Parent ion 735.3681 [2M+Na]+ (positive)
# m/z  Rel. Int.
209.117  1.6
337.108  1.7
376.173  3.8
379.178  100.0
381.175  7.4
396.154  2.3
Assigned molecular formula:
C16H28N4O3S
Structure, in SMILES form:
Cc1nn(CC(=O)NCC2CCCCC2)c(C)c1S(=O)(=O)N(C)C
Instrument:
Bruker timsTOF Pro 2
Collision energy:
60 eV
Collision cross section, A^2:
266.5
